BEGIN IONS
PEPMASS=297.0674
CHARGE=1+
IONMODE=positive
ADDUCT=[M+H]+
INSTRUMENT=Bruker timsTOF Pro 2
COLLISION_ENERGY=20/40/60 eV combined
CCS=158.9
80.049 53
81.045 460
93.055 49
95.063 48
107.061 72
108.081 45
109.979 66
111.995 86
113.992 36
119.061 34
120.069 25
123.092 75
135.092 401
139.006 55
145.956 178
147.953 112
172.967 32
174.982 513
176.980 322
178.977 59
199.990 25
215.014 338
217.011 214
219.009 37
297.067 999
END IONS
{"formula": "C13H14Cl2N4", "smiles": "Clc1cnc(N2CCCC(c3ccn[nH]3)C2)c(Cl)c1", "name": "3,5-dichloro-2-[3-(1H-pyrazol-5-yl)piperidin-1-yl]pyridine"}
